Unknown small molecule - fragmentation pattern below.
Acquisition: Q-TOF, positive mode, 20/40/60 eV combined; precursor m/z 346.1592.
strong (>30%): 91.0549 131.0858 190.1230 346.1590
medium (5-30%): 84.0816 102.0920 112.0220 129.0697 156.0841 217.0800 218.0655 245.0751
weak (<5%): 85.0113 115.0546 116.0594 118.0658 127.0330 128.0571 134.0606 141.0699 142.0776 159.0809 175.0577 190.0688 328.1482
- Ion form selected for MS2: [M+H]+
- Neutral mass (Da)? 345.1511
- State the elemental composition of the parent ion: C18H24N3O2S+
- Main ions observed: 190.1230 C12H16NO+; 131.0858 C10H11+; 91.0549 C7H7+
- Peak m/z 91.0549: C7H7+
- Which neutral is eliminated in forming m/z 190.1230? C6H8N2OS
- Which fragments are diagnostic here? 91.0549 = benzyl/tropylium, 84.0816 = tetrahydropyridinium (piperidine type)
- What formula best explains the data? C18H23N3O2S
- What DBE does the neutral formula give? 9
- Which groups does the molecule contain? amide; alcohol; tertiary amine; benzene ring; piperidine; thiazole
- Assigned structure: OC1CCN(C(C(=O)Nc2scnc2CC)c2ccccc2)CC1
